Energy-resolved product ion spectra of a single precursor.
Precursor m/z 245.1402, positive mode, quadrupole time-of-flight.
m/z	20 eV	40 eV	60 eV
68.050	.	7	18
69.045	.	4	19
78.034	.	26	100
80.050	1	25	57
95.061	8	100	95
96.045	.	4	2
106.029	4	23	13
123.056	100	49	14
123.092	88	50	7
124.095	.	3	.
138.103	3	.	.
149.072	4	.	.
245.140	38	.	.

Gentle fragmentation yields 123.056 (C6H7N2O+) as the main ion, while stronger fragmentation makes 78.034 (C5H4N+) the main ion.
Adduct: [M+H]+
Fragments: 123.092 C7H11N2+, 123.056 C6H7N2O+, 106.029 C6H4NO+, 95.061 C5H7N2+, 80.050 C5H6N+, 78.034 C5H4N+, 69.045 C3H5N2+
Formula: C13H16N4O
Smiles: n1(CC)cc(C(C)NC(=O)c2cccnc2)cn1
